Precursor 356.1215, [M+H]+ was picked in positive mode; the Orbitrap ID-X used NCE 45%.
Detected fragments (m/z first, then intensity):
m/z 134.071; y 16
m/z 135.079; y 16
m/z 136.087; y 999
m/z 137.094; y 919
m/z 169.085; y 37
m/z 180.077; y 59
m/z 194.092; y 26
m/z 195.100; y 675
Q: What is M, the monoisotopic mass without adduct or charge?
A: 355.1144
Q: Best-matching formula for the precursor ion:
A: C16H17F3N3O3+
Q: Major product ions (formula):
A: 180.077 C8H10N3O2+; 137.094 C7H11N3+; 136.087 C7H10N3+
Q: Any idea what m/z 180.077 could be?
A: C8H10N3O2+
Q: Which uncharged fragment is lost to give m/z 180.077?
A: C8H7F3O
Q: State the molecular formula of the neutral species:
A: C16H16F3N3O3
Q: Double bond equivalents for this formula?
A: 9
Q: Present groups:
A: ester; methoxy; benzene ring; trifluoromethyl
Q: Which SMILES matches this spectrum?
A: C1C(C(=O)OC)CCc2nnc(COc3cccc(C(F)(F)F)c3)n21
